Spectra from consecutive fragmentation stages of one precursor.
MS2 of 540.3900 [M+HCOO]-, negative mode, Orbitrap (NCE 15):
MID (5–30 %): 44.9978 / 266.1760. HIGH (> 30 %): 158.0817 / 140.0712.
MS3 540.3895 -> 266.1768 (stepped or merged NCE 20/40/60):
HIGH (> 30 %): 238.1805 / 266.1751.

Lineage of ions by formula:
C30H54NO7- -(C15H30O4)-> C15H24NO3-
- Composition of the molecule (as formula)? C29H53NO5
- Elucidated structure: C(CCCC)CCCCCCC(CC1OC(=O)C1CCCCCC)OC(=O)C(CC(C)C)NC=O
- What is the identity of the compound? orlistat
